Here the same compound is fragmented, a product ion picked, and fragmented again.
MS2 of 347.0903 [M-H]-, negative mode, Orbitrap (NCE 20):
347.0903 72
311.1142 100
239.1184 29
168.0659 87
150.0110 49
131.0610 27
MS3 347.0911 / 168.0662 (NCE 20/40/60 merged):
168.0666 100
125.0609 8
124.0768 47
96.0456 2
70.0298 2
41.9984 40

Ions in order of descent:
C16H16ClN4O3-, minus C8H6ClN3 gives C8H10NO3-
1. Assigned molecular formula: C16H17ClN4O3
2. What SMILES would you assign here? O=C(NC1CCC(C(=O)O)CC1)c1cnnn1-c1ccccc1Cl
